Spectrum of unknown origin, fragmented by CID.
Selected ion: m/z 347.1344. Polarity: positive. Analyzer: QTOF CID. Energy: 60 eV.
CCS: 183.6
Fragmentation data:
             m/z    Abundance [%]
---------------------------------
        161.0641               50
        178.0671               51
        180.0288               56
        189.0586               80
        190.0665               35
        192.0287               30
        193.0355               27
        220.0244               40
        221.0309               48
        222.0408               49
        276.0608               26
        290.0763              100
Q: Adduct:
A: [M+H]+
Q: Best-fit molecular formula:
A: C17H19FN4OS
Q: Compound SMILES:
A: CN1CCN(c2nc(-c3cc4c(cc3F)NC(=O)CC4)cs2)CC1
